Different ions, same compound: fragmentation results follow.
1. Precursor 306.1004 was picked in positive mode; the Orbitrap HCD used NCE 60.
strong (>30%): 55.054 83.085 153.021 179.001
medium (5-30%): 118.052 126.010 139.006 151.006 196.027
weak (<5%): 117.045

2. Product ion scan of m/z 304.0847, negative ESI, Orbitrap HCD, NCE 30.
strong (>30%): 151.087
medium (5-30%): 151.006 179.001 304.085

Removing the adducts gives 305.0931 from 306.1004 as [M+H]+, 305.0920 from 304.0847 as [M-H]-.
- What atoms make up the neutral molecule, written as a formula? C15H16ClN3O2
- What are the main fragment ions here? from the [M+H]+ precursor, 179.001 C8H4ClN2O+, 153.021 C7H6ClN2+, 118.052 C7H6N2+, 83.085 C6H11+, 55.054 C4H7+
- Inferred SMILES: C1CCCCC1C(=O)Nc1nnc(-c2ccccc2Cl)o1
- Which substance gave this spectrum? N-[5-(2-chlorophenyl)-1,3,4-oxadiazol-2-yl]cyclohexanecarboxamide
